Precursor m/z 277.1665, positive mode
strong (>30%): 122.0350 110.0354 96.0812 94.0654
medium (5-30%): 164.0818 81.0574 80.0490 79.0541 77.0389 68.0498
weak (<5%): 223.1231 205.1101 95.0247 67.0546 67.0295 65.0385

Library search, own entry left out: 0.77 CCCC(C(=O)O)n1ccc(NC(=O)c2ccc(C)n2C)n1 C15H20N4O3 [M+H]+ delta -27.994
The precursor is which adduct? [M+H]+
Formula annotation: C14H20N4O2
Record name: N-[1-(cyclopropylmethyl)-1H-pyrazol-4-yl]-7-hydroxy-5-azaspiro[2.4]heptane-5-carboxamide
Predicted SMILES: O=C(Nc1cnn(CC2CC2)c1)N1CC(O)C2(CC2)C1
MS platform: Bruker timsTOF Pro 2
Which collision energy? 40 eV
CCS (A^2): 174.3
